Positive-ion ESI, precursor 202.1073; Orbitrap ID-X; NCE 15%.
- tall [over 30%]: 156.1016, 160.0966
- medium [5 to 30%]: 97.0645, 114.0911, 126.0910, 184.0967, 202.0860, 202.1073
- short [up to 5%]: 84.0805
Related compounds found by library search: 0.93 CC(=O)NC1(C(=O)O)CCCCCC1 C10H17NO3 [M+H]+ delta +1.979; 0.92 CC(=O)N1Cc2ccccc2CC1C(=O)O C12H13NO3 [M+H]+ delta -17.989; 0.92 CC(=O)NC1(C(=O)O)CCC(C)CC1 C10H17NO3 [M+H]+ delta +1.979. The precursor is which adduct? [M+H]+. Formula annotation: C9H15NO4. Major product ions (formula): 160.0966 C7H14NO3+, 156.1016 C8H14NO2+, 114.0911 C6H12NO+. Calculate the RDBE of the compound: 3. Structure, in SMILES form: CC(=O)NC(C(=O)O)C1CCOCC1.
